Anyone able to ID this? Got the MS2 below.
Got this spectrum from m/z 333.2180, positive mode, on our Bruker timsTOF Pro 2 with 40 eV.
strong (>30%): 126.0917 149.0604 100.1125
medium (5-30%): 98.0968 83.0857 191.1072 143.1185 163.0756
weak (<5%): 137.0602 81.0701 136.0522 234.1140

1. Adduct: [M+H]+
2. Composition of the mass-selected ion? C19H29N2O3+
3. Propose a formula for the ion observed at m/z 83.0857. C6H11+
4. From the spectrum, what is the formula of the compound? C19H28N2O3
5. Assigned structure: CC1CCCCN1C(=O)NCC(C)(C)c1ccc2c(c1)OCCO2
